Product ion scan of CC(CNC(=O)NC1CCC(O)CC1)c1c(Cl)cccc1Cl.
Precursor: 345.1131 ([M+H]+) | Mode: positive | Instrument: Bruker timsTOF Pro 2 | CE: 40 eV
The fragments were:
158.9770 100 C7H5Cl2+
81.0708 13 C6H9+
247.0405 8 C10H13Cl2N2O+
79.0552 4 C6H7+
187.0086 4 C9H9Cl2+
98.0972 2 C6H12N+
